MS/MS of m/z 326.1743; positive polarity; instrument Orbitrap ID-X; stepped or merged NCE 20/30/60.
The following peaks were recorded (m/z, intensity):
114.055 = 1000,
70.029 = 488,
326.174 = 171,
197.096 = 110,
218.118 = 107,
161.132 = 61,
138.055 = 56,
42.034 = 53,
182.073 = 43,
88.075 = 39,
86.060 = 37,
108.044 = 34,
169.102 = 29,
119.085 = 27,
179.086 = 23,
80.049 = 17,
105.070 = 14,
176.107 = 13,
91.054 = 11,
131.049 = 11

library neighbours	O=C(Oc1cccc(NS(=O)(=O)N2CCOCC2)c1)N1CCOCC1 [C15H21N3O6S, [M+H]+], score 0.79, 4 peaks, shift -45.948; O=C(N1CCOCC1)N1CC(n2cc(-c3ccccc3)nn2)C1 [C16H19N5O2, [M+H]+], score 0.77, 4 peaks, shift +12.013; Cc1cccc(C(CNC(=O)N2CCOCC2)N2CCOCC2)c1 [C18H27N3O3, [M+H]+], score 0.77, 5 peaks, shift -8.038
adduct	[M+H]+
formula	C20H23NO3
precursor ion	C20H24NO3+
fragments	197.096 C14H13O+, 114.055 C5H8NO2+, 70.029 C3H4NO+
smiles	Cc1ccc(C(CC(=O)N2CCOCC2)c2ccccc2)c(O)c1
name	5-methyl-2-[3-(4-morpholinyl)-3-oxo-1-phenylpropyl]phenol
